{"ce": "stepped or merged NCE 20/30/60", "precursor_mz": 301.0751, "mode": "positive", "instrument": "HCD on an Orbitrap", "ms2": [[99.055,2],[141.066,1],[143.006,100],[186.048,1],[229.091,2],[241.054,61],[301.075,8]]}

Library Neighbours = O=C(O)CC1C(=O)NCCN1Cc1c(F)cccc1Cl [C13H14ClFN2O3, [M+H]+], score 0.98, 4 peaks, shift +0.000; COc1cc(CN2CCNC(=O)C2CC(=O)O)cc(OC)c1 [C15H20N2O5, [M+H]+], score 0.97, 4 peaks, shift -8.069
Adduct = [M+H]+
Formula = C13H14ClFN2O3
Fragments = 241.054 C11H11ClFN2O+, 143.006 C7H5ClF+
Groups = carboxylic acid; lactam; tertiary amine; benzene ring; piperazine; aryl fluoride; aryl chloride
Name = [1-(2-chloro-4-fluorobenzyl)-3-oxo-2-piperazinyl]acetic acid
Smiles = O=C(O)CC1C(=O)NCCN1Cc1ccc(F)cc1Cl
